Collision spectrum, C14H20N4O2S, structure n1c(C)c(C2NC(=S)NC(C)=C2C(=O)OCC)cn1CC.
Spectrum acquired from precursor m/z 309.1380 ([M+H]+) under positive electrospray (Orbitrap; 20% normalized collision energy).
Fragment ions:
m/z 111.0914 -> 11 C6H11N2+ / 155.0635 -> 2 C7H11N2S+ / 176.1182 -> 3 C10H14N3+ / 199.0533 -> 17 C8H11N2O2S+ / 204.1130 -> 6 C11H14N3O+ / 250.1546 -> 9 C13H20N3O2+ / 309.1377 -> 100 C14H21N4O2S+.
